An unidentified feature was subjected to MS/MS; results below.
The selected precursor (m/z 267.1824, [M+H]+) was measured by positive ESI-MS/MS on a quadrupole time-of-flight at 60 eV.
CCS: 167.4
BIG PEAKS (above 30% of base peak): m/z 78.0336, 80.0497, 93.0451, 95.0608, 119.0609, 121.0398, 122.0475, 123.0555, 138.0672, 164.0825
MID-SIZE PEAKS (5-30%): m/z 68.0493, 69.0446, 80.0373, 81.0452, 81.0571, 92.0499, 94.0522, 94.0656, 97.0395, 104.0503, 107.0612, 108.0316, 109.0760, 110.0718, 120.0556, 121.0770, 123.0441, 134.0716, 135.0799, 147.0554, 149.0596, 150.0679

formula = C13H22N4O2
groups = methoxy; urea; pyrazole
smiles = COCCn1nc(C)c(NC(=O)N2CC(C)C2)c1C
